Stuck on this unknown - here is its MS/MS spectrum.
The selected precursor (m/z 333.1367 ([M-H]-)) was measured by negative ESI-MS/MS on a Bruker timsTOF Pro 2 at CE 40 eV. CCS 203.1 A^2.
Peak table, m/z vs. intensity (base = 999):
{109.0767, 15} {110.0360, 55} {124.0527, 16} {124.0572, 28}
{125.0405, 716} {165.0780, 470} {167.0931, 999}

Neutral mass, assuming [M-H]-: 333.1367 + 1.0073 = 334.1440 Da.
Of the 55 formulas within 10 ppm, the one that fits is C16H19FN4O3 (-0.4 ppm, RDBE 9).
Explaining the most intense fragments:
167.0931 C7H11N4O-, loss of C9H7FO2
165.0780 C7H9N4O-, loss of C9H9FO2
125.0405 C7H6FO-, loss of C9H12N4O2
110.0360 C4H4N3O-, loss of C12H14FNO2
Explained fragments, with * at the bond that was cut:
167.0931 *N1CCC(c2nc(=O)[nH][nH]2)CC1
165.0780 *N1CCC(c2nc(=O)[nH][nH]2)CC1
125.0405 *Oc1cc(C)ccc1F
Verdict: c1(OCC(=O)N2CCC(c3nc(=O)[nH][nH]3)CC2)cc(C)ccc1F (formula C16H19FN4O3).
